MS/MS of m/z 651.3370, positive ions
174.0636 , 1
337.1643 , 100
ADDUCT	[2M+Na]+
NEUTRAL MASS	314.1743
FORMULA	C17H22N4O2
FRAGMENTS	337.1643 C17H22N4NaO2+
GROUPS	urea; benzene ring; pyrazole
SMILES	CC1CN(C(=O)Nc2ccn(C(C)C)n2)Cc2ccccc2O1
NAME	2-methyl-N-[1-(propan-2-yl)-1H-pyrazol-3-yl]-2,3,4,5-tetrahydro-1,4-benzoxazepine-4-carboxamide
INSTRUMENT	Bruker timsTOF Pro 2
COLLISION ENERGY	20/40/60 eV combined
CCS	249.8
